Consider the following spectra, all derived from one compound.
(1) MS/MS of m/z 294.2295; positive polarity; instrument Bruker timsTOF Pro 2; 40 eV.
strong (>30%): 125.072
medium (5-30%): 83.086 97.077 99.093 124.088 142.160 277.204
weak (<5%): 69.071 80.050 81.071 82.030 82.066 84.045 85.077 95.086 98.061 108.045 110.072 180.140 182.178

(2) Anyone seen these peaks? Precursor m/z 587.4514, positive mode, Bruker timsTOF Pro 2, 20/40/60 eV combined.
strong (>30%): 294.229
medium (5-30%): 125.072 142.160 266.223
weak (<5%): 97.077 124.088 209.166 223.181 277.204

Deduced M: 293.2222 from 294.2295 as [M+H]+, 293.2221 from 587.4514 as [2M+H]+.
Q: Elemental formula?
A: C15H27N5O
Q: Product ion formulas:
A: from the [M+H]+ precursor, 277.204 C15H25N4O+; 142.160 C9H20N+; 84.045 C4H6NO+; 83.086 C6H11+; 82.030 C4H4NO+
Q: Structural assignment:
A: C(CCNC(=O)c1cn(CCCN)nn1)C1CCCCC1
